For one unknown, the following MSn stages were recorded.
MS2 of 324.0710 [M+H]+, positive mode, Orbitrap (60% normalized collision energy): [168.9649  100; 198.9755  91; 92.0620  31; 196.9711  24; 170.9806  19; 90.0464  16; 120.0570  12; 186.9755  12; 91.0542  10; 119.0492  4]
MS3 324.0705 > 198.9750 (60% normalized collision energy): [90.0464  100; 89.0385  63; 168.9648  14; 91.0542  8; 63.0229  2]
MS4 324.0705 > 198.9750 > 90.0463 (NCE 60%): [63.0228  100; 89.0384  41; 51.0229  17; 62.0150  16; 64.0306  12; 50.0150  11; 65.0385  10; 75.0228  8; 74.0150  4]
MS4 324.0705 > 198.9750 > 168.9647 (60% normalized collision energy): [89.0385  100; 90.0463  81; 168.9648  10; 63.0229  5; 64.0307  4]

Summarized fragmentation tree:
C14H19BrN3O+ -(C6H11N3)-> C8H8BrO+ -(CH2BrO)-> C7H6+
C14H19BrN3O+ -(C6H11N3)-> C8H8BrO+ -(CH2O)-> C7H6Br+
Question: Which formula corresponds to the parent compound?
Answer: C14H18BrN3O
Question: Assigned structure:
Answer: COc1ccc(Br)cc1CNCCCn1ccnc1
